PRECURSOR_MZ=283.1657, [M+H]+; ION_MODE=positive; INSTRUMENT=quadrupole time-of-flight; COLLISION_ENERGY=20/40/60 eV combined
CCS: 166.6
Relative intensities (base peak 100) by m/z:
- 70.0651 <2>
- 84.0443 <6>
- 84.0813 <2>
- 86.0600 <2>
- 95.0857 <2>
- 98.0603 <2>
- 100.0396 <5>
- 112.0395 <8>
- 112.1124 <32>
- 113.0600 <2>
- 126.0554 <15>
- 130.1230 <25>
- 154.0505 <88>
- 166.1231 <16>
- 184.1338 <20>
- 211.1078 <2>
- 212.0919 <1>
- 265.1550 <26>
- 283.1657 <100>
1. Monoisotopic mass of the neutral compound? 282.1580
2. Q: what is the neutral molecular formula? C14H22N2O4
3. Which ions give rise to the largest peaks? 265.1550 C14H21N2O3+, 154.0505 C7H8NO3+, 112.1124 C7H14N+
4. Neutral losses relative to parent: H2O (water) to 265.1550
5. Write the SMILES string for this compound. N1(C(=O)CCN2C(=O)CCC2=O)CC(C)OC(C)(C)C1
